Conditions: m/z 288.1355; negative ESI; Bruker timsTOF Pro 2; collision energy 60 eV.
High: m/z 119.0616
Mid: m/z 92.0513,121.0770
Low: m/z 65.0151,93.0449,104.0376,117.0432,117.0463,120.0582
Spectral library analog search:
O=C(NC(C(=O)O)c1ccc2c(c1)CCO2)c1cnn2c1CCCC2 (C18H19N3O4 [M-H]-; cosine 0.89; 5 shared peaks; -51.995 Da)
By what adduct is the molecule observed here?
[M-H]-
Formulas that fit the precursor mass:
C15H19N3O3 (+0.5 ppm), C10H22F3N3OS (-2.7 ppm), C10H20ClN7O (+3.4 ppm), C11H15N9O (+9.8 ppm); 20 CHNOPSFCl formulas within 10 ppm
Elemental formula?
C15H19N3O3
functional_groups:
carboxylic acid, amide, pyrazole
Any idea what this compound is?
rac-(1R,2R,4S,5S)-4-{4H,5H,6H,7H-pyrazolo[1,5-a]pyridine-2-amido}bicyclo[3.1.0]hexane-2-carboxylic acid
Propose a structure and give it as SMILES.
O=C(NC1CC(C(=O)O)C2CC12)c1cc2n(n1)CCCC2
